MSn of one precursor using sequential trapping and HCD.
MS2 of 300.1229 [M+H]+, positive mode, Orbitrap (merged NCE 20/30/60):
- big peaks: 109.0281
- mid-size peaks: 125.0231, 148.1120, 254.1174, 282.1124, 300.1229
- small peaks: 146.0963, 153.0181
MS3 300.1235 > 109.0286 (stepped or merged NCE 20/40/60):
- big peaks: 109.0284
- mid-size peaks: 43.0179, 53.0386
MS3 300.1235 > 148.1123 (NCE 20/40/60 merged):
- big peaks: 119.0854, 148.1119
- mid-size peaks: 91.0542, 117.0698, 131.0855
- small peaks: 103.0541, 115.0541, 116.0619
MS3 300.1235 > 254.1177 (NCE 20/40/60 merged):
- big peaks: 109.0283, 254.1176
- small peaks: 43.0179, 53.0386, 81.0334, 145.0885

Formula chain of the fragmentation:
C17H18NO4+ -(C11H13NO2)-> C6H5O2+
C17H18NO4+ -(C7H4O4)-> C10H14N+
C17H18NO4+ -(CH2O2)-> C16H16NO2+
{"formula": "C17H17NO4", "smiles": "O=C(O)Cc1occc1C(=O)N1CCc2ccccc2CC1"}
